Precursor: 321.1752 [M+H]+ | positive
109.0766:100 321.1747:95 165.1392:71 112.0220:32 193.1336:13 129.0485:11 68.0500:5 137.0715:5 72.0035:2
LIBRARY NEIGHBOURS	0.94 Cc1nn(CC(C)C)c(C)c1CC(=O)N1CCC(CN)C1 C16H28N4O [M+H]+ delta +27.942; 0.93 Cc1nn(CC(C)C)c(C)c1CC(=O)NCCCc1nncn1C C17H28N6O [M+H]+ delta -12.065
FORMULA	C16H24N4OS
SMILES	s1cc(C)nc1CNC(=O)Cc1c(C)nn(CC(C)C)c1C
INSTRUMENT	Bruker timsTOF Pro 2
COLLISION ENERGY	stepped 20/40/60 eV
CCS	185.0
